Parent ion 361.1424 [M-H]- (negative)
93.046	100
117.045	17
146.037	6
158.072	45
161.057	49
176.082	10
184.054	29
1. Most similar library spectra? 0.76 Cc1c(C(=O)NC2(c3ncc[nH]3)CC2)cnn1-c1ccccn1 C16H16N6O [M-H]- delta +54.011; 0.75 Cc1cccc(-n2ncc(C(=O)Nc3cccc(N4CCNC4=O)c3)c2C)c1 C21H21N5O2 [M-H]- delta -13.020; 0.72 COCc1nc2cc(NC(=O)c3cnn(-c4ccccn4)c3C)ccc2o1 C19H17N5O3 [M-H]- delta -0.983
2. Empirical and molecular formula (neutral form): C19H18N6O2
3. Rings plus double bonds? 14
4. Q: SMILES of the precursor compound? Cc1c(C(=O)Nc2ccc3oc(N(C)C)nc3c2)cnn1-c1ccccn1
5. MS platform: Bruker timsTOF Pro 2
6. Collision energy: 40 eV
7. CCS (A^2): 199.7
